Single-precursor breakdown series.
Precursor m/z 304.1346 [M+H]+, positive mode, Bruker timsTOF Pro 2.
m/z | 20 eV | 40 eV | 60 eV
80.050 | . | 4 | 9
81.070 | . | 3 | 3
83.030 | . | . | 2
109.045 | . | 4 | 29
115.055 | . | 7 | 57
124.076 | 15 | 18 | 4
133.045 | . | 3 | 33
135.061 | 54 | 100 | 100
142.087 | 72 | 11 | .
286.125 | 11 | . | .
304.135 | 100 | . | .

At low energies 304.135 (C17H19FNO3+) dominates the spectrum; 135.061 (C9H8F+) does so at high energies.
1. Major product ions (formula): 286.125 C17H17FNO2+; 142.087 C7H12NO2+; 135.061 C9H8F+; 133.045 C9H6F+; 124.076 C7H10NO+; 115.055 C9H7+; 109.045 C7H6F+
2. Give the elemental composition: C17H18FNO3
3. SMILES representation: O=C(O)C1CC2CCC1N2C(=O)C1CCc2cc(F)ccc21
